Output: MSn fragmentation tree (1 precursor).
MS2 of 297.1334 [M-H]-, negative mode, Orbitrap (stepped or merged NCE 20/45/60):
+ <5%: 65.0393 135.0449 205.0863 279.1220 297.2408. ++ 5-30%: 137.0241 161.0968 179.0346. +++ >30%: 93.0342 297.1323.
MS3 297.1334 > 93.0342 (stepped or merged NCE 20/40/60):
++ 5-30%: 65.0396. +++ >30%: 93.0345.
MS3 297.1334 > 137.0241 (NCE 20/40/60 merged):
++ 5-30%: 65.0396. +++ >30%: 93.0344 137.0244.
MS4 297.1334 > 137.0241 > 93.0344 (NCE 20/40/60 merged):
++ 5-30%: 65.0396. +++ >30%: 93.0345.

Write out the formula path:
C15H21O6- -(C9H16O5)-> C6H5O-
C15H21O6- -(C8H16O3)-> C7H5O3- -(CO2)-> C6H5O-
1. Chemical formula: C15H22O6
2. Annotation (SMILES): c1(C(C)(O)CCCC(C)(O)CO)ccc(C(=O)O)cc1O
3. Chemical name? 3-hydroxy-4-(2,6,7-trihydroxy-6-methylheptan-2-yl)benzoic acid
